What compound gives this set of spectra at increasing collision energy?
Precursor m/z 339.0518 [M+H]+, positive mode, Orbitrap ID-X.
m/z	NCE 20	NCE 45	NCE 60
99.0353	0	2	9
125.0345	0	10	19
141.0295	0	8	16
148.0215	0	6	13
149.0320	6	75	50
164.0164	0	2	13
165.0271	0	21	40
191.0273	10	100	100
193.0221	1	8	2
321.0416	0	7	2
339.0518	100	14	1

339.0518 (C14H10F3N4OS+) rules the low-energy spectrum, and 191.0273 (C9H7N2OS+) rules the high-energy one.
{"fragments": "191.0273 C9H7N2OS+, 149.0320 C5H4F3N2+, 148.0215 C8H6NS+", "formula": "C14H9F3N4OS", "smiles": "Cc1cccc2sc(NC(=O)c3nccc(C(F)(F)F)n3)nc12"}
